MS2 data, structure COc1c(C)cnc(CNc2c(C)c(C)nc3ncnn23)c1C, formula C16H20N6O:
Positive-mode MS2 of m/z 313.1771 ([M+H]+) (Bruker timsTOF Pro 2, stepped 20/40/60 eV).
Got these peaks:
(77.039 28%)
(79.054 2%)
(91.055 13%)
(93.070 25%)
(94.042 2%)
(120.081 54%)
(136.076 6%)
(138.092 5%)
(149.080 4%)
(150.092 43%)
(164.093 5%)
(165.102 7%)
(176.093 7%)
(298.154 5%)
(313.178 100%)
